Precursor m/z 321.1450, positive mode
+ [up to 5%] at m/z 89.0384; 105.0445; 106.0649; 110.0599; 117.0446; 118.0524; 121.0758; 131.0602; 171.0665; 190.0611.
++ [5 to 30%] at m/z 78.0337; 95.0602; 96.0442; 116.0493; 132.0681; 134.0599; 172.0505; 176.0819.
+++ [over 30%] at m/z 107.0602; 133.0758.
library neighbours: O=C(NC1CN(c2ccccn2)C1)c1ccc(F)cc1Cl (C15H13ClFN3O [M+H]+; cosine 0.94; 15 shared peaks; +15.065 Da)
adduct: [M+H]+
formula: C17H16N6O
fragments: 172.0505 C9H6N3O+, 133.0758 C8H9N2+, 107.0602 C6H7N2+
smiles: O=C(NC1CN(c2ccccn2)C1)c1cnn(-c2ccccc2)n1
name: 2-phenyl-N-[1-(pyridin-2-yl)azetidin-3-yl]-2H-1,2,3-triazole-4-carboxamide
instrument: Orbitrap ID-X
collision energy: 60% (normalized)
